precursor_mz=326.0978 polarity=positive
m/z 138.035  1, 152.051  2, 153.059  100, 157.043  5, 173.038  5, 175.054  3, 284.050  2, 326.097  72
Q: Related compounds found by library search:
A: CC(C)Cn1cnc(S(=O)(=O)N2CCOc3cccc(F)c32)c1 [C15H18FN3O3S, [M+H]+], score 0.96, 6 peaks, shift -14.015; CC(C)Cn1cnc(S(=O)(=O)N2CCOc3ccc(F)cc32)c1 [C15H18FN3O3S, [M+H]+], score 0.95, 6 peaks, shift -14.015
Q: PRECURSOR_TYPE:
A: [M+H]+
Q: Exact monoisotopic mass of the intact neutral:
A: 325.0896
Q: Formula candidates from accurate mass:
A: C9H19F4N3OS2 (-0.1 ppm), C14H16FN3O3S (+2.7 ppm), C9H16F5N3O2S (+6.7 ppm), C19H16FNOS (-9.7 ppm); 67 CHNOPSFCl formulas within 10 ppm
Q: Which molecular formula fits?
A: C14H16FN3O3S
Q: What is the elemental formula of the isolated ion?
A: C14H17FN3O3S+
Q: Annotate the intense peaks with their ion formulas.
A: 157.043 C6H9N2OS+
Q: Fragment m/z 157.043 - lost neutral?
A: C8H8FNO2
Q: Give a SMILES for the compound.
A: C(C)(C)n1cnc(S(=O)(=O)N2CCOc3cccc(F)c32)c1
Q: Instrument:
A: Bruker timsTOF Pro 2
Q: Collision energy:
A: 20 eV
Q: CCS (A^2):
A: 171.6
